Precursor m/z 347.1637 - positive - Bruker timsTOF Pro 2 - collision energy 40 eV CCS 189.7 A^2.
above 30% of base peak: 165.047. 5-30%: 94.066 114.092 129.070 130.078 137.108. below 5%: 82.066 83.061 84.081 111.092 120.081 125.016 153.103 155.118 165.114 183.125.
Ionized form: [M+H]+
What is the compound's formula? C18H23ClN4O
Structure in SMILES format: OC1CCN(Cc2cn(C3CCCc4ccc(Cl)cc43)nn2)CC1
